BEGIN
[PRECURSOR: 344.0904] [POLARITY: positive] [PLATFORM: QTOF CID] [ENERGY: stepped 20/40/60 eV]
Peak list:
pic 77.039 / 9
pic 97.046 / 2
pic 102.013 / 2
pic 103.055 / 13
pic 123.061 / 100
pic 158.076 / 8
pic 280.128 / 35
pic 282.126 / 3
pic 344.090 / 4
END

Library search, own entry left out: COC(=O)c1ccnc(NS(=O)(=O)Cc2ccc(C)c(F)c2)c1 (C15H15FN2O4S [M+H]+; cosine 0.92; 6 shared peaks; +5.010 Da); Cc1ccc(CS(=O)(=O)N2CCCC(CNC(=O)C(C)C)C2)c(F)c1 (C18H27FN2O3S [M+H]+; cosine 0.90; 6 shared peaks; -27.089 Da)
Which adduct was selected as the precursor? [M+H]+
Give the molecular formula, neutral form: C14H18FN3O2S2
Write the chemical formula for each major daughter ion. 123.061 C8H8F+; 77.039 C6H5+
Marker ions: 77.039 = phenyl
What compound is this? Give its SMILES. Cc1ccc(CS(=O)(=O)Nc2nnc(C(C)(C)C)s2)c(F)c1
